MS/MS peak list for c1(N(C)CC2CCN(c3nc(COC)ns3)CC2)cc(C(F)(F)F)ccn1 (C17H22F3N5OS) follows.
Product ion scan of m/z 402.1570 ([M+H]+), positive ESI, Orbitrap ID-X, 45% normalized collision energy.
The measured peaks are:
30-100%	189.0632 / 194.0745
5-30%	67.0540 / 94.0649 / 95.0727 / 96.0806 / 153.0479 / 154.0556 / 226.1008 / 282.0619 / 302.0683 / 370.1302
